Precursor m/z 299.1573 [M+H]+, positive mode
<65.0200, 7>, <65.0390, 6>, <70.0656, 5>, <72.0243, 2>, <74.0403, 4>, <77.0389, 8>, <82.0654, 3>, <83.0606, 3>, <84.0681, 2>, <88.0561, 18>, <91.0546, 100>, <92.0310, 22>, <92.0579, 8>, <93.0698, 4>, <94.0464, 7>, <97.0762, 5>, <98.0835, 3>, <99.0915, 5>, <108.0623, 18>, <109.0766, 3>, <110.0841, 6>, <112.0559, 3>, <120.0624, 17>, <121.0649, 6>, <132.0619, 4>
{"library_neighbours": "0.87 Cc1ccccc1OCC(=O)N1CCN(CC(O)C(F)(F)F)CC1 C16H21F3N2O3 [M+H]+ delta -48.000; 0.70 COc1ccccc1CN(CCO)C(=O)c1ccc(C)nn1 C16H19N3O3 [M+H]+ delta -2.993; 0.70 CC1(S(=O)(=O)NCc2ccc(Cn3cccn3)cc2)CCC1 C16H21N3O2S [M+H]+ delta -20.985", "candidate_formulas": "C15H20F2N2O2 (+2.5 ppm), C10H21ClF2N6 (+5.3 ppm), C10H18F4N6 (-9.7 ppm); 25 CHNOPSFCl formulas within 10 ppm", "formula": "C15H20F2N2O2", "fragments": "108.0623 C4H8F2N+; 92.0310 C3H4F2N+; 91.0546 C7H7+", "smiles": "Cc1ccccc1OCC(=O)N1CCN(CC(F)F)CC1", "name": "1-[4-(2,2-difluoroethyl)piperazin-1-yl]-2-(2-methylphenoxy)ethan-1-one", "instrument": "Bruker timsTOF Pro 2", "collision_energy": "60 eV", "ccs": "171.4"}
